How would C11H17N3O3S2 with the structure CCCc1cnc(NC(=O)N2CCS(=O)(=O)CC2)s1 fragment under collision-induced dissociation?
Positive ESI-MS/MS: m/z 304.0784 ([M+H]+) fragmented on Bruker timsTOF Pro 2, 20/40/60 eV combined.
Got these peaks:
# Strong, > 30 %
169.0440 [C7H9N2OS+]
# Medium, 5–30 %
140.0044 [C5H4N2OS+]	112.0096 [C4H4N2S+]
# Weak, ≤ 5 %
126.9966 [C4H3N2OS+]	304.0794 [C11H18N3O3S2+]
Ion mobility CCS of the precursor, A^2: 172.8
